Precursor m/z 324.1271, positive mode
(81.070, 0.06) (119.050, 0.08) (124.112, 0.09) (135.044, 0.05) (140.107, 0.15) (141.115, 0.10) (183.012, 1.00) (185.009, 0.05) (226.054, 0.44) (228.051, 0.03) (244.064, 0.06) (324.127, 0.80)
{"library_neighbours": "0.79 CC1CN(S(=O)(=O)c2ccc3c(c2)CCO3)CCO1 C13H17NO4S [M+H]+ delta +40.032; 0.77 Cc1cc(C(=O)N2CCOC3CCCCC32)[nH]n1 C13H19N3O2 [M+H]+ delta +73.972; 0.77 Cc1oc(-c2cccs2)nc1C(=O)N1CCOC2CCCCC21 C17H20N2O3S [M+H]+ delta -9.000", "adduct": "[M+H]+", "formula": "C16H21NO4S", "fragments": "226.054 C10H12NO3S+, 183.012 C8H7O3S+, 141.115 C8H15NO+, 140.107 C8H14NO+, 124.112 C8H14N+", "groups": "sulfonamide; benzene ring; morpholine", "smiles": "O=S(=O)(c1ccc2c(c1)CCO2)N1CCOC2CCCCC21", "instrument": "Bruker timsTOF Pro 2", "collision_energy": "20 eV", "ccs": "170.3"}
